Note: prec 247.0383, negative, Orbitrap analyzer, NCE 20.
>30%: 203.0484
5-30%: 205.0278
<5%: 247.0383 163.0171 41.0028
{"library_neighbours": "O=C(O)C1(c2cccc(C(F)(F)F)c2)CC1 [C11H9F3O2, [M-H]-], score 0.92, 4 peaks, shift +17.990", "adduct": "[M-H]-", "formula": "C11H8F4O2", "neutral_losses": "CO2 (carbon dioxide) to 203.0484", "groups": "carboxylic acid, benzene ring, trifluoromethyl, aryl fluoride", "smiles": "C(F)(F)(F)c1cc(F)cc(C2(C(=O)O)CC2)c1"}
